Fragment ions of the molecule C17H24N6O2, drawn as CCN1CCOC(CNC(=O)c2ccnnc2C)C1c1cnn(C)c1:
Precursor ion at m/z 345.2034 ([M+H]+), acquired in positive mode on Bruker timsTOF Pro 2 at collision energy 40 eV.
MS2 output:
mzs = { 72.082, 93.045, 94.066, 95.061, 109.077, 121.040, 121.077, 123.056, 123.092, 125.072, 126.092, 137.072, 137.108, 138.067, 148.088, 150.067, 164.083, 165.127, 208.145, 274.130 };
intensities = { 328, 118, 202, 921, 888, 405, 1000, 163, 195, 269, 281, 378, 138, 228, 182, 249, 130, 142, 245, 217 };
annotation = ["C4H10N+", "C5H5N2+", "C6H8N+", "C5H7N2+", "C6H9N2+", "C6H5N2O+", "C7H9N2+", "C6H7N2O+", "C7H11N2+", "C6H9N2O+", "C7H12NO+", "C7H9N2O+", "C8H13N2+", "C6H8N3O+", "C8H10N3+", "C7H8N3O+", "C8H10N3O+", "", "C11H18N3O+", "C13H16N5O2+"]
